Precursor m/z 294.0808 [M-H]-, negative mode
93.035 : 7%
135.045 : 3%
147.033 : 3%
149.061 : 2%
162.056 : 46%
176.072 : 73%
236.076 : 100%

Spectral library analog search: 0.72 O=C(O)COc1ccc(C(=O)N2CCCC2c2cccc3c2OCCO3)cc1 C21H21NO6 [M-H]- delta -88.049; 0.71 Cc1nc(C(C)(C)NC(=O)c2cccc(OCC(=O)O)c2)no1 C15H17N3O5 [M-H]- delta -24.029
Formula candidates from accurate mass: C14H17NO4S (+0.8 ppm), C9H15ClF5N3 (+2.1 ppm), C16H19Cl2N (-4.7 ppm); 38 CHNOPSFCl formulas within 10 ppm
Predicted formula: C14H17NO4S
Precursor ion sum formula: C14H16NO4S-
For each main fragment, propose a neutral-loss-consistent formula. 236.076 C12H14NO2S-; 176.072 C10H10NO2-; 162.056 C9H8NO2-; 93.035 C6H5O-
functional_groups: carboxylic acid, amide, thioether, benzene ring
What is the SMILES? CC1CN(C(=O)c2cccc(OCC(=O)O)c2)CCS1
Which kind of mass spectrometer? Bruker timsTOF Pro 2
CE: 40 eV
CCS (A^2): 165.3
